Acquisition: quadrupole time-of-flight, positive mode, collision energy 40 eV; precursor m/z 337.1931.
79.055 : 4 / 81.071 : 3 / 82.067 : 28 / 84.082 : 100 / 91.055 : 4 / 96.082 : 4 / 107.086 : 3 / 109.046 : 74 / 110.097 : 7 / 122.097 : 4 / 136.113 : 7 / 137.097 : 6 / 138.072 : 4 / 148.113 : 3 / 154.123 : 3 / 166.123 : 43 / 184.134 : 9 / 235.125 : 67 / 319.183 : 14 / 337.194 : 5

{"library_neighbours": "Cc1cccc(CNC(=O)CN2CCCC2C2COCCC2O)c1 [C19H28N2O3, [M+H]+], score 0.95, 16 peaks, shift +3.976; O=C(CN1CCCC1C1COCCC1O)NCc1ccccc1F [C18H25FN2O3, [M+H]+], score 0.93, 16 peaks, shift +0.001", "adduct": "[M+H]+", "neutral_mass": "336.1849", "formula": "C18H25FN2O3", "groups": "amide; alcohol; tertiary amine; benzene ring; pyrrolidine; aryl fluoride", "smiles": "c1(F)ccc(CNC(=O)CN2CCCC2C2COCCC2O)cc1"}
